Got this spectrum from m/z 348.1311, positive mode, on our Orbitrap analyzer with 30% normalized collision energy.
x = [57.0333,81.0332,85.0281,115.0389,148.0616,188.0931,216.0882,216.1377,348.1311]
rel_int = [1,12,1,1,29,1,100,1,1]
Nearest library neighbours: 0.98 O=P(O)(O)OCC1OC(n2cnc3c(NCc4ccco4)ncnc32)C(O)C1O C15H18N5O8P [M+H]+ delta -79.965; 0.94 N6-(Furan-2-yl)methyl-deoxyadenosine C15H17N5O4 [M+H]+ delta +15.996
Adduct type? [M+H]+
Possible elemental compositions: C12H26FNO5S2 (+0.5 ppm), C8H14F5N9O (-0.9 ppm), C15H17N5O5 (+2.5 ppm); 35 CHNOPSFCl formulas within 5 ppm
Molecular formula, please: C15H17N5O5
Determine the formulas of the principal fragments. 216.0882 C10H10N5O+; 148.0616 C6H6N5+; 81.0332 C5H5O+
Which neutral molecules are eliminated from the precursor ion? C5H8O4 (an anhydropentose) to 216.0882
Predicted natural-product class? Alkaloids; Pseudoalkaloids; Purine alkaloids
Report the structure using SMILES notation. OCC1OC(n2cnc3c(NCc4ccco4)ncnc32)C(O)C1O
Give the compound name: Kinetin riboside
Family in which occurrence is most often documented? Arecaceae
